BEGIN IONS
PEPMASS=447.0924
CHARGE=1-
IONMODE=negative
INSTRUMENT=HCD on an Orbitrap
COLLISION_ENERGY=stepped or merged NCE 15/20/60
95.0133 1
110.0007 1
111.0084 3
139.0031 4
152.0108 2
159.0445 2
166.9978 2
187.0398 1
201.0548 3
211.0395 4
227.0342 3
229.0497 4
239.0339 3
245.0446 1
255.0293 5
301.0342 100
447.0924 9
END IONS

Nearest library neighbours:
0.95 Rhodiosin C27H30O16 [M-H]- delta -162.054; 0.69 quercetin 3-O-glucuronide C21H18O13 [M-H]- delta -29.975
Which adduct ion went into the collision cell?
[M-H]-
Neutral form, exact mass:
448.1006
Which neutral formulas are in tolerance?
C11H17F4N8O5P (+0.2 ppm), C21H20O11 (-2.0 ppm), C11H21ClF4N4O8 (+2.8 ppm), C15H25ClO13 (+2.9 ppm), C20H27Cl2FN2S2 (+4.5 ppm); 177 CHNOPSFCl formulas within 5 ppm
Which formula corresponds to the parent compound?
C21H20O11
Peak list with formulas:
301.0342 C15H9O7-, 255.0293 C14H7O5-
Classify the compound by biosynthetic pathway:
Shikimates and Phenylpropanoids; Flavonoids; Flavonols
Substance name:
Rhodionin
Putative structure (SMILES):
CC1OC(Oc2cc(O)c3c(=O)c(O)c(-c4ccc(O)cc4)oc3c2O)C(O)C(O)C1O
